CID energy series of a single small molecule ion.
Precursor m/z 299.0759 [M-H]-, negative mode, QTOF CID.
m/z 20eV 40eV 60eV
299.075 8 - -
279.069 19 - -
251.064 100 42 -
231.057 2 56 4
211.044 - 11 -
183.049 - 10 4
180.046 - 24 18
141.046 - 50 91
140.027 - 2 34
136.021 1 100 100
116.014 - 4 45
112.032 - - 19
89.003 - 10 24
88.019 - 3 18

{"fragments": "279.069 C15H8FN4O-; 136.021 C7H3FNO-; 116.014 C7H2NO-; 88.019 C6H2N-", "formula": "C15H10F2N4O", "smiles": "O=C(Nc1ccc(F)cc1F)c1cccc(-n2ccnn2)c1"}
